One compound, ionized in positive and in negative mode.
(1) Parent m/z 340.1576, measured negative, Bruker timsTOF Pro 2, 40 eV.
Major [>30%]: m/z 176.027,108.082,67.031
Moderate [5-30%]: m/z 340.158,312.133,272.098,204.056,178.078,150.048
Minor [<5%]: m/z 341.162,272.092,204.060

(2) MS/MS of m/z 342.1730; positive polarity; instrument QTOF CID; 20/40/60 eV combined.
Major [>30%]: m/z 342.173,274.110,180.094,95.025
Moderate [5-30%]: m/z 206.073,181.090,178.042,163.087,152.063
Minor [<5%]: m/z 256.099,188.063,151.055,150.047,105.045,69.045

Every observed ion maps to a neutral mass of 341.1649 from 340.1576 as [M-H]-, 341.1657 from 342.1730 as [M+H]+.
FORMULA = C18H20FN5O
FRAGMENTS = from the [M+H]+ precursor, 274.110 C13H13FN5O+; 206.073 C10H9FN3O+; 180.094 C9H11FN3+; 178.042 C8H5FN3O+; 95.025 C4H3N2O+
SMILES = CCn1c(NC(=O)c2ccnn2C2CCCC2)nc2ccc(F)cc21
